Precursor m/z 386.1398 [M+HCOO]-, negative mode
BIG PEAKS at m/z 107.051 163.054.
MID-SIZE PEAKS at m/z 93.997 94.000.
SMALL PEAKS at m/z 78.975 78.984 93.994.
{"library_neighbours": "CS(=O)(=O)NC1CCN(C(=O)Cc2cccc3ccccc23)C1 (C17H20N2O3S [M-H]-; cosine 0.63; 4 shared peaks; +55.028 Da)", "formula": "C15H23N3O4S", "rdbe": "6", "smiles": "Cc1ccc(OCCNC(=O)N2CCN(S(C)(=O)=O)CC2)cc1", "name": "4-methanesulfonyl-N-[2-(4-methylphenoxy)ethyl]piperazine-1-carboxamide", "instrument": "Bruker timsTOF Pro 2", "collision_energy": "40 eV", "ccs": "193.2"}
